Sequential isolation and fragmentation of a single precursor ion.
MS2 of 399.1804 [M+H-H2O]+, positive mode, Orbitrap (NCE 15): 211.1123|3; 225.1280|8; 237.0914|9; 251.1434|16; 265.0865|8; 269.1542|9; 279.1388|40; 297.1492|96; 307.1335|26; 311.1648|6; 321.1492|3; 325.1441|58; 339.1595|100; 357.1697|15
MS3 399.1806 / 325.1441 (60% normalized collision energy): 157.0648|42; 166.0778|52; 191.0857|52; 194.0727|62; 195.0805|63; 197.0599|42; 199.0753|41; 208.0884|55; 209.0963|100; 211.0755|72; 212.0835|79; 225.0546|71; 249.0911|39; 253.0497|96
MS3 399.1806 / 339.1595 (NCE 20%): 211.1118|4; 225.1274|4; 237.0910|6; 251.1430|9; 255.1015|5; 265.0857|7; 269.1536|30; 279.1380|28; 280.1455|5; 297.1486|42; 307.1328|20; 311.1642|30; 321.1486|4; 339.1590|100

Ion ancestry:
C23H27O6+, minus C3H6O2 gives C20H21O4+
C23H27O6+, minus C2H4O2 gives C21H23O4+
Predicted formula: C23H28O7
To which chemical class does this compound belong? Lipids and lipid-like molecules / Steroids and steroid derivatives
Which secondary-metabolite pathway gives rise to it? Terpenoids; Diterpenoids; Abeoabietane diterpenoids
Structure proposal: COC(=O)C1(C)C(=O)C=CC2(C)c3c(O)cc(C(C)C)cc3C(O)C(OC(C)=O)C12
